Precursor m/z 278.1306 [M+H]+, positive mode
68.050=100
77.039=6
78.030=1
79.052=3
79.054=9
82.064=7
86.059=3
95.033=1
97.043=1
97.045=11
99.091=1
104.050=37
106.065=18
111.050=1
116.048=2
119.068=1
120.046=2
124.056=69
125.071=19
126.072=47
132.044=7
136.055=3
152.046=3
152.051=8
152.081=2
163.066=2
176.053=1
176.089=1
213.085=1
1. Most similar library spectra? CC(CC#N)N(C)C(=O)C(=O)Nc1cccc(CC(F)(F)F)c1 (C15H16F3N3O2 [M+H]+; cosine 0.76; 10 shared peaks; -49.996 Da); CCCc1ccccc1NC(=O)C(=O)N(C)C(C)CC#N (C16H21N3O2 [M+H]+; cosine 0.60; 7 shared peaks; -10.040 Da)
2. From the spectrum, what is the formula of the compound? C14H16FN3O2
3. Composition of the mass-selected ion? C14H17FN3O2+
4. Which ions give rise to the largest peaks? 152.051 C8H7FNO+; 126.072 C7H9FN+; 125.071 C6H9N2O+; 124.056 C7H7FN+; 106.065 C7H8N+; 97.045 C6H6F+; 82.064 C5H8N+; 68.050 C4H6N+
5. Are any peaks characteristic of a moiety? 77.039 = phenyl
6. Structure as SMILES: Cc1cccc(NC(=O)C(=O)N(C)C(C)CC#N)c1F
7. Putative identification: N-(1-cyanopropan-2-yl)-N'-(2-fluoro-3-methylphenyl)-N-methylethanediamide
8. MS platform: Bruker timsTOF Pro 2
9. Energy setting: 40 eV
10. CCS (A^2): 161.0
